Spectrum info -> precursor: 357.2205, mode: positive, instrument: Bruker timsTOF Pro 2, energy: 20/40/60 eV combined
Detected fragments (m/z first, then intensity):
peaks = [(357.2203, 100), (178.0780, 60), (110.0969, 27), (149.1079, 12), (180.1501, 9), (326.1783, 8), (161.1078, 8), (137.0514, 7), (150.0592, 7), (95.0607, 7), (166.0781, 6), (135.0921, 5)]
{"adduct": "[M+H]+", "formula": "C19H25FN6", "smiles": "Fc1cccc2c1nc(NCC1CCCN(C)C1c1ccnn1C)n2C"}
